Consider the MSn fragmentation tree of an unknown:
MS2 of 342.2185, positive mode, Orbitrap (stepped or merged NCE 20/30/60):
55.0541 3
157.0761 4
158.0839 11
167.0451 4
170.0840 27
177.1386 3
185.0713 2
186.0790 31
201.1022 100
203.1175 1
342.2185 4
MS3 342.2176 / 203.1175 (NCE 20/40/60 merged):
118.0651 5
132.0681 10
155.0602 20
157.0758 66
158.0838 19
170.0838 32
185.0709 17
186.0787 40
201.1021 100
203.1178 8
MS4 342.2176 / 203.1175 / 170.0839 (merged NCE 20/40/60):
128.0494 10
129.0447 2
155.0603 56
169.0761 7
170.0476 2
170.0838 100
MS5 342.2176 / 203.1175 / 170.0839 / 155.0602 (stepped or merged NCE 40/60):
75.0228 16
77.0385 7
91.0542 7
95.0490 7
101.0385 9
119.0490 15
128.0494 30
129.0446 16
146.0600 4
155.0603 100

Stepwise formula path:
C20H28N3O2+, minus C8H13NO gives C12H15N2O+, minus CH5O gives C11H10N2+, minus CH3 gives C10H7N2+
Adduct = [M+H]+
Formula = C20H27N3O2
Smiles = COc1ccc(C(NC(=O)C2CCCCCC2)c2nccn2C)cc1
